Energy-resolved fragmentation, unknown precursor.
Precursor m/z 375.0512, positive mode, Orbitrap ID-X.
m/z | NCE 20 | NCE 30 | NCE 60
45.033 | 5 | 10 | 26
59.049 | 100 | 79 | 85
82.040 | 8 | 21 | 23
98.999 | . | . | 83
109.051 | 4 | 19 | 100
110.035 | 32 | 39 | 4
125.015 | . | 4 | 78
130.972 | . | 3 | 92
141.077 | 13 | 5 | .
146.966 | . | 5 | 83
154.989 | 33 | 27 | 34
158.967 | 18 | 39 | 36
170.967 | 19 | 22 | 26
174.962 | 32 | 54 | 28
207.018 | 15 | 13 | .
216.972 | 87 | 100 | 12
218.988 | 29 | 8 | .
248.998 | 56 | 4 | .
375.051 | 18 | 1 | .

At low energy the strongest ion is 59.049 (C3H7O+), but at high energy 109.051 (C4H5N4+) outgrows it.
Q: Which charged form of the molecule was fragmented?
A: [M+H]+
Q: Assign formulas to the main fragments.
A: 248.998 C9H10ClO4S+, 218.988 C8H8ClO3S+, 216.972 C8H6ClO3S+, 174.962 C6H4ClO2S+, 170.967 C7H4ClOS+, 158.967 C6H4ClOS+, 146.966 C5H4ClOS+, 130.972 C5H4ClS+
Q: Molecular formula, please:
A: C13H15ClN4O5S
Q: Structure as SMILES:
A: COCCOc1ccc(Cl)cc1S(=O)(=O)NC(=O)c1cnnn1C
